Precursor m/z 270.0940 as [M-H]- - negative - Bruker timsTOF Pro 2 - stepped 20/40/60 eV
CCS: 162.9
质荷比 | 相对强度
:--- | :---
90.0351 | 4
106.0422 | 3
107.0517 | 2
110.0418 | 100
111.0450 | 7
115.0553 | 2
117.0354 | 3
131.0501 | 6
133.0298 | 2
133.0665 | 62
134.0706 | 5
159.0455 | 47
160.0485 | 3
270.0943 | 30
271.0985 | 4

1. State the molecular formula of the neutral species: C16H14FNO2
2. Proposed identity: N-(4-fluorophenyl)-3,4-dihydro-2H-1-benzopyran-4-carboxamide
3. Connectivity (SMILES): c1cccc2c1C(C(=O)Nc1ccc(F)cc1)CCO2
